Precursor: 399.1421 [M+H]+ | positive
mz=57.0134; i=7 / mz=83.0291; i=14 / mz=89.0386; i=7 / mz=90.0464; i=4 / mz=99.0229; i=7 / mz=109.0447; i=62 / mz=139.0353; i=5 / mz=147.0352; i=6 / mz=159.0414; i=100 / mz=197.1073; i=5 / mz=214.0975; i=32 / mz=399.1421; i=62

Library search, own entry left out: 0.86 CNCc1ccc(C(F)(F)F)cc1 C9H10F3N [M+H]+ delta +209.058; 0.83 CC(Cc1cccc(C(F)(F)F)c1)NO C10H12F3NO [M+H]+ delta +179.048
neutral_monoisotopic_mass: 398.1354
Give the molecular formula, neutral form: C21H17F3N4O
Note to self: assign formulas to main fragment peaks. 159.0414 C8H6F3+, 139.0353 C8H5F2+, 109.0447 C7H6F+, 89.0386 C7H5+
SMILES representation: Cc1ccc(-n2ncc3c(=O)n(Cc4cccc(C(F)(F)F)c4)cnc32)c(C)c1
Which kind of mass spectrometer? Orbitrap ID-X, MSn scans merged into one pseudo-MS2
Energy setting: merged NCE 20/40/45/60
